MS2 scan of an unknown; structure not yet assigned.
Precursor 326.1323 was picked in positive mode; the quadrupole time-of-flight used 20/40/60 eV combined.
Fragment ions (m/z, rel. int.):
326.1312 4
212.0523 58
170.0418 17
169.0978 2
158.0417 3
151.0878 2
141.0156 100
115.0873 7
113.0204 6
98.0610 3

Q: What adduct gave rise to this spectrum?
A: [M+H]+
Q: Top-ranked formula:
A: C15H17F2N3O3
Q: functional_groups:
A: amide; lactam; benzene ring; aryl fluoride
Q: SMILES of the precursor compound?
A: CN1CCC(NC(=O)CCNC(=O)c2ccc(F)cc2F)C1=O
